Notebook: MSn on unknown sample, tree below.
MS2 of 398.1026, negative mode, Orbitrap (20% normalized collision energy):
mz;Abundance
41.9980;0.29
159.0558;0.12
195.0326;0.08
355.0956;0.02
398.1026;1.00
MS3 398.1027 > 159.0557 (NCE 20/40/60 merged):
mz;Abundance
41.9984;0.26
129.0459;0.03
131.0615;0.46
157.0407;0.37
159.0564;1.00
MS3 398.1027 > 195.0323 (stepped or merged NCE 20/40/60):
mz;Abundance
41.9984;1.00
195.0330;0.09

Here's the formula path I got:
C19H17ClN5O3- -(C10H10ClN3O2)-> C9H7N2O-
C19H17ClN5O3- -(C10H9N3O2)-> C9H8ClN2O-
- Which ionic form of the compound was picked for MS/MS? [M-H]-
- Candidate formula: C19H18ClN5O3
- What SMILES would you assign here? NC(=O)N1CCc2cc(NC(=O)c3cc(N4CCNC4=O)ccc3Cl)ccc21
